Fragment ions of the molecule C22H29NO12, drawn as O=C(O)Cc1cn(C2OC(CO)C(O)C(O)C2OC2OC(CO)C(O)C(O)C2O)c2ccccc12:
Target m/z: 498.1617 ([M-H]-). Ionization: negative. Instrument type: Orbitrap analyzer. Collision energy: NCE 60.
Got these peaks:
#m/z (Th),height
200.0708,6
172.0762,3
130.0658,100
113.0241,10
101.0240,28
99.0084,3
95.0135,5
89.0240,8
85.0291,20
83.0135,11
73.0291,11
71.0135,41
59.0135,88
57.0342,3
55.0185,7
